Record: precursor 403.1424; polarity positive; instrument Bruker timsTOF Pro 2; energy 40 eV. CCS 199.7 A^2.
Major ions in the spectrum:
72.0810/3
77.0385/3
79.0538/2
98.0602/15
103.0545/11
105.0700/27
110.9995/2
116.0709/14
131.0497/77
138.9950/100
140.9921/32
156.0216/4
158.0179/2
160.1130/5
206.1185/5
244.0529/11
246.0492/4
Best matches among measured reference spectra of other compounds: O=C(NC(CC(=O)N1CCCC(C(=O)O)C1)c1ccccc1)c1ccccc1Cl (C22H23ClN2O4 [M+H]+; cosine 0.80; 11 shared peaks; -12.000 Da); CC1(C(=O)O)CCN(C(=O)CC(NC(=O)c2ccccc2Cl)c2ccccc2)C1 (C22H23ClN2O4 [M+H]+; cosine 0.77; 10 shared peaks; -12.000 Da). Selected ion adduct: [M+H]+. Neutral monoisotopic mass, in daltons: 402.1346. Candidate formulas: C13H23N8O3PS (-0.1 ppm), C21H23ClN2O4 (+1.2 ppm), C11H22Cl2F2N10 (-5.7 ppm), C18H23FO9 (+6.2 ppm), C16H21ClF2N6O2 (-7.8 ppm); 163 CHNOPSFCl formulas within 10 ppm. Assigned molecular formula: C21H23ClN2O4. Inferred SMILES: CC(C)C(NC(=O)CC(NC(=O)c1ccccc1Cl)c1ccccc1)C(=O)O.
